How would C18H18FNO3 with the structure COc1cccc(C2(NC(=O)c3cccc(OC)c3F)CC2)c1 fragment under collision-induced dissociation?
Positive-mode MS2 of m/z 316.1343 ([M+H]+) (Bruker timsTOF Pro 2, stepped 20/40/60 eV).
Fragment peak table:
S 30-100%: [153.035]
M 5-30%: [77.039 / 95.030 / 110.017 / 125.040]
W 0-5%: [75.023 / 97.045 / 316.135]
Ion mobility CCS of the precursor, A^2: 172.6
